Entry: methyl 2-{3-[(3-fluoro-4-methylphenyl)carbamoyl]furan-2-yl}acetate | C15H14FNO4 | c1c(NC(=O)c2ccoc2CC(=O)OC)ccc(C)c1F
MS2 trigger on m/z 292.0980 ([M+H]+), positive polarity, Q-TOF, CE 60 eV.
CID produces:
- BIG PEAKS: 109.029; 109.045; 138.072; 161.064; 164.051
- MID-SIZE PEAKS: 80.026; 81.034; 95.013; 110.044; 111.045; 116.050; 128.063; 134.044; 136.056; 139.043; 160.057
Collision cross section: 165.8
